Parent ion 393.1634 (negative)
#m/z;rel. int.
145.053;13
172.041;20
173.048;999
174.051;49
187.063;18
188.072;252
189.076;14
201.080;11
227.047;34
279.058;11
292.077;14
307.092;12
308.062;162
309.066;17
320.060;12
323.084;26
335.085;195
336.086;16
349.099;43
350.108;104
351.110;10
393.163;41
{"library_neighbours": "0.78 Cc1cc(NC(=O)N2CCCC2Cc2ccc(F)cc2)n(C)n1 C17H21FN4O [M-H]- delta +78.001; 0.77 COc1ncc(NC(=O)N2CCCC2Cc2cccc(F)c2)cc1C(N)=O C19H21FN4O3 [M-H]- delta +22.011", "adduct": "[M-H]-", "neutral_mass": "394.1693", "candidate_formulas": "C15H22N8O5 (-1.6 ppm), C23H23FN2O3 (+3.6 ppm), C19H29ClF2O4 (-4.0 ppm), C23H26ClF3 (+8.0 ppm); 109 CHNOPSFCl formulas within 10 ppm", "formula": "C23H23FN2O3", "fragments": "350.108 C20H15FN2O3-, 349.099 C20H14FN2O3-, 335.085 C19H12FN2O3-, 173.048 C10H7NO2-", "smiles": "COc1cccc2c(=O)c(C)c(C(=O)NC(c3ccc(F)cc3)C3CCC3)[nH]c12", "instrument": "Bruker timsTOF Pro 2", "collision_energy": "40 eV", "ccs": "198.8"}
